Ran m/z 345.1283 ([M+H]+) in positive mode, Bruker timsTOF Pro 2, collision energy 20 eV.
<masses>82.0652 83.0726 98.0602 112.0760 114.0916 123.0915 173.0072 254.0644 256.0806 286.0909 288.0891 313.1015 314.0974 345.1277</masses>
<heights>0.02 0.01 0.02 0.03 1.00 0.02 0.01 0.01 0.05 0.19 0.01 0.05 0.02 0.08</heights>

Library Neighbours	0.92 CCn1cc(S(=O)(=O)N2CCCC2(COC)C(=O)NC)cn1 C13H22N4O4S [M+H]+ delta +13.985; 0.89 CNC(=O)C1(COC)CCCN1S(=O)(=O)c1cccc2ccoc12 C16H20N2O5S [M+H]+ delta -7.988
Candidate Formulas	C15H21FN2O4S (+1.2 ppm), C14H23ClF2O5 (+2.4 ppm), C16H17FN6S (-2.7 ppm), C21H16F4 (+6.4 ppm); 78 CHNOPSFCl formulas within 10 ppm
Formula	C15H21FN2O4S
Precursor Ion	C15H22FN2O4S+
Fragments	313.1015 C14H18FN2O3S+, 286.0909 C13H17FNO3S+, 256.0806 C12H15FNO2S+, 114.0916 C6H12NO+, 112.0760 C6H10NO+
Rdbe	6
Smiles	COCC1(C(=O)NC)CCCN1S(=O)(=O)c1ccc(F)cc1C
